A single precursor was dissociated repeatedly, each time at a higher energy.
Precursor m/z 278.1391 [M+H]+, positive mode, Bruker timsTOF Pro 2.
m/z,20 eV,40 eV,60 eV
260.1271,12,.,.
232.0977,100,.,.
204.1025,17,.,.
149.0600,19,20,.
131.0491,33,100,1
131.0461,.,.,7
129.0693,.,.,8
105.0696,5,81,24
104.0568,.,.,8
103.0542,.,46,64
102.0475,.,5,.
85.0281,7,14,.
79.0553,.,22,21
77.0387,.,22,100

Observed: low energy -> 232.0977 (C13H14NO3+) base peak; high energy -> 77.0387 (C6H5+) base peak.
1. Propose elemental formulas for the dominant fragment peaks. 232.0977 C13H14NO3+; 204.1025 C12H14NO2+; 149.0600 C9H9O2+; 131.0491 C9H7O+; 105.0696 C8H9+; 103.0542 C8H7+; 85.0281 C4H5O2+; 79.0553 C6H7+
2. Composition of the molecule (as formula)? C15H19NO4
3. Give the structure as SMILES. CCOC1CC1C(=O)NCCc1ccc(C(=O)O)cc1
